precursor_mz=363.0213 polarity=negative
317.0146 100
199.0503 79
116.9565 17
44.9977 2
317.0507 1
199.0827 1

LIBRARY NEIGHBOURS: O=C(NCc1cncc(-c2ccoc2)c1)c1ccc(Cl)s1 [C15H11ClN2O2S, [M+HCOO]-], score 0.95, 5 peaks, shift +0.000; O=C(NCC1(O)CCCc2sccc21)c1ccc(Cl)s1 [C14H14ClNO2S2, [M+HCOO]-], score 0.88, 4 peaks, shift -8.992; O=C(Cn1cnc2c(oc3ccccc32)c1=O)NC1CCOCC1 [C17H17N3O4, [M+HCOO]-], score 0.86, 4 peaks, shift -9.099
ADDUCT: [M+HCOO]-
NEUTRAL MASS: 318.0230
CANDIDATE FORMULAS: C15H11ClN2O2S (+0.4 ppm), C8H10F3N2O6P (+0.8 ppm), C13H7FN4O3S (+2.5 ppm), C18H4F2N2O2 (-3.1 ppm); 47 CHNOPSFCl formulas within 5 ppm
FORMULA: C15H11ClN2O2S
NEUTRAL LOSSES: CH2O2 (formic acid from the adduct) to 317.0146
GROUPS: amide; pyridine; furan; thiophene; aryl chloride
SMILES: c1cc(C(=O)NCc2ccnc(-c3ccco3)c2)sc1Cl
INSTRUMENT: Orbitrap ID-X
COLLISION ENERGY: NCE 20
